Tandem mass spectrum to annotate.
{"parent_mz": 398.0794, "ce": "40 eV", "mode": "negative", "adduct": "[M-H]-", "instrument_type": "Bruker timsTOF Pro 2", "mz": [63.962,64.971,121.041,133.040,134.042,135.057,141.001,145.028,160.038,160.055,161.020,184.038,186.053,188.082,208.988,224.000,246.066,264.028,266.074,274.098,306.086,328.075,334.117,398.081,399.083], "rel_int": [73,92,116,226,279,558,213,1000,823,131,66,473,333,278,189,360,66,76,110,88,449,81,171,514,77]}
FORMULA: C17H16F3N3O3S
SMILES: O=C(c1ccccn1)N1CCC(NS(=O)(=O)c2ccccc2C(F)(F)F)C1
NAME: N-[1-(pyridine-2-carbonyl)pyrrolidin-3-yl]-2-(trifluoromethyl)benzene-1-sulfonamide
